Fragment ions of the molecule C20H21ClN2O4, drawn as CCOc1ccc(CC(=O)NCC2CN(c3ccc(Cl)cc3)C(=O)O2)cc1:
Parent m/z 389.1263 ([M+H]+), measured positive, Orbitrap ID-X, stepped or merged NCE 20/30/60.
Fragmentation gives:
{(107.049, 1.00) | (135.080, 0.85) | (227.058, 0.62) | (56.049, 0.26) | (166.042, 0.19) | (140.026, 0.12) | (130.065, 0.09) | (131.073, 0.07) | (82.065, 0.03) | (154.042, 0.03)}
